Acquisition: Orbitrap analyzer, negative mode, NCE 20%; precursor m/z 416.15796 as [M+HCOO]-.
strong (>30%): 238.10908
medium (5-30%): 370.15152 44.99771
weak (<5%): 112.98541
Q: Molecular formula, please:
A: C18H21N5O4
Q: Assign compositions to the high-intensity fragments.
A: 370.15152 C18H20N5O4-
Q: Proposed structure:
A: OCC1OC(n2cnc3c(NCCc4ccccc4)ncnc32)C(O)C1O
